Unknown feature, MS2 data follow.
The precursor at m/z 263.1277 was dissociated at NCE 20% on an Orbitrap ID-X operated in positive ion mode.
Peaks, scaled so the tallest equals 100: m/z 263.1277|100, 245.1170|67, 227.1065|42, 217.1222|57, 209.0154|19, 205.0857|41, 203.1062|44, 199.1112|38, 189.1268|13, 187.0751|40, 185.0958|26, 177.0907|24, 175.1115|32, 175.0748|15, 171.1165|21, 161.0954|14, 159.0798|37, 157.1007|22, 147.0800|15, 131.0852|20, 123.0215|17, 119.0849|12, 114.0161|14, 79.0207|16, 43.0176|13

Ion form [M+H-H2O]+; neutral M computed as 263.1277 + 17.0033 = 280.1310.
How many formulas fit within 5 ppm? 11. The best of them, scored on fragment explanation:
C15H20O5 -0.3 ppm, 84%
C13H22F2O2S +0.5 ppm, 23%
C10H21ClN4O3 +2.7 ppm, 43%
C8H20N6O3S -2.8 ppm, 57%
C9H21N4O4P +3.4 ppm, 59%
Assigned: C15H20O5; ppm error -0.3; rings + double bonds 6.
Annotated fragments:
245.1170 C15H17O3+, loss of water (H2O)
227.1065 C15H15O2+, loss of two waters (H4O2)
217.1222 C14H17O2+, loss of formic acid (or H2O + CO) (CH2O2)
205.0857 C12H13O3+, loss of C3H6O
203.1062 C13H15O2+, loss of C2H4O2
199.1112 C14H15O+, loss of CH4O3
187.0751 C12H11O2+, loss of C3H8O2
Class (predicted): Lipids and lipid-like molecules > Prenol lipids
Has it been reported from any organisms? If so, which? Artemisia carvifolia, Artemisia apiacea, Artemisia annua
Compound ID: Artemisitene; molecular formula C15H20O5; SMILES C12CCC3(C)OOC14C(OC(=O)C(=C)C4CCC2C)O3
